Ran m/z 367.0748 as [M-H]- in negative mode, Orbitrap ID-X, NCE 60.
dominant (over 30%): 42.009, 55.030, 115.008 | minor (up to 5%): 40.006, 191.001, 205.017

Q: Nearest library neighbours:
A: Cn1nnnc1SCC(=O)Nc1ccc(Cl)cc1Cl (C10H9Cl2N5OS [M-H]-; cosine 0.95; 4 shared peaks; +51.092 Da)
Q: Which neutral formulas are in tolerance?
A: C14H17ClN6O2S (-0.4 ppm), C13H19Cl2FN4O3 (+0.7 ppm), C10H20Cl2F2N4O4 (-2.4 ppm), C11H24Cl2FN2O4P (-3.8 ppm), C12H16N8O2S2 (-4.6 ppm); 77 CHNOPSFCl formulas within 5 ppm
Q: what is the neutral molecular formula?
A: C14H17ClN6O2S
Q: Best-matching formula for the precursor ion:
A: C14H16ClN6O2S-
Q: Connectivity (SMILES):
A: Cn1nnnc1SCC(=O)Nc1cc(Cl)ccc1N1CCOCC1
